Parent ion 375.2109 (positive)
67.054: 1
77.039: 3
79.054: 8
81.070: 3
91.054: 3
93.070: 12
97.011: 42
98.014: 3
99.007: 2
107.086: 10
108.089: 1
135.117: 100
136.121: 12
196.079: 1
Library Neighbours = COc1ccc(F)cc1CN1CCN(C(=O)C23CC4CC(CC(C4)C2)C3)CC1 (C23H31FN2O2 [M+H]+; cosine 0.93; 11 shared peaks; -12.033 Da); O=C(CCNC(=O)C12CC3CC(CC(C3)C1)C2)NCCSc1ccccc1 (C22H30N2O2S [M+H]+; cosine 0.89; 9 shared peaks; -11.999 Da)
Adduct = [M+H]+
Formula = C21H30N2O2S
Precursor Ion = C21H31N2O2S+
Groups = amide, thiophene
Smiles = C1C2CC3CC(C2)CC1(C(=O)NCCCC(=O)N(C)Cc1ccsc1)C3
Instrument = Bruker timsTOF Pro 2
Collision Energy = 60 eV
Ccs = 198.0
